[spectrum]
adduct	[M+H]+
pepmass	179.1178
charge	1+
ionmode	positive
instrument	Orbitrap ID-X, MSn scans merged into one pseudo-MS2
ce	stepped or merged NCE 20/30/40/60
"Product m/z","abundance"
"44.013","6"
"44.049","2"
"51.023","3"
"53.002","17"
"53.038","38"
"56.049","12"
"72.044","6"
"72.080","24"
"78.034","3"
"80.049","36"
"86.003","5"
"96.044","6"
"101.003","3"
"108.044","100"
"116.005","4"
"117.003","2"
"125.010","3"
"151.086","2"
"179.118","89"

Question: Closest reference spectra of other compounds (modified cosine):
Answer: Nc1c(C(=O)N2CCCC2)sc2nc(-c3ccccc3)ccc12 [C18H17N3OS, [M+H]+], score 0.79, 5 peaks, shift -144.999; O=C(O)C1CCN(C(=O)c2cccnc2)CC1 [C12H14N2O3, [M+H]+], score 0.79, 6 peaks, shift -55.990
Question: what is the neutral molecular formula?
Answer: C10H14N2O
Question: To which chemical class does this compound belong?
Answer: Organoheterocyclic compounds > Pyridines and derivatives > Pyridinecarboxylic acids and derivatives
Question: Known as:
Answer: Nikethamide
Question: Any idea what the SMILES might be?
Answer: c1ccncc1C(=O)N(CC)CC
